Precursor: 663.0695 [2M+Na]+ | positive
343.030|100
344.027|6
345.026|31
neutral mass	320.0398
formula	C12H14ClFN2O3S
instrument	Bruker timsTOF Pro 2
collision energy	20/40/60 eV combined
ccs	245.8
